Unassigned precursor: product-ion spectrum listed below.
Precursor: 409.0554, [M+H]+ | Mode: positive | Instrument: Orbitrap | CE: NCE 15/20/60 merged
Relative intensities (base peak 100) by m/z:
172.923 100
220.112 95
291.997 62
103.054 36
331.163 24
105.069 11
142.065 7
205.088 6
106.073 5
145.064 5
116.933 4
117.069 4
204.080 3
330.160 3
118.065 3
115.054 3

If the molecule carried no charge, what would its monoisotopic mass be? 408.0473
Parent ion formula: C21H18BrN2O2+
What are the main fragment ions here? 291.997 C13H11BrNO2+, 220.112 C16H14N+, 172.923 C5H2BrO2+, 105.069 C8H9+, 103.054 C8H7+
Deduce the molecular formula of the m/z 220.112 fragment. C16H14N+
Proposed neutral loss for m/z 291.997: C8H7N
Elemental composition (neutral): C21H17BrN2O2
Number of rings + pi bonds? 14
Functional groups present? amide; benzene ring; indole; furan; aryl bromide
Translate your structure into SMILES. O=C(NCC(c1ccccc1)c1c[nH]c2ccccc12)c1ccc(Br)o1
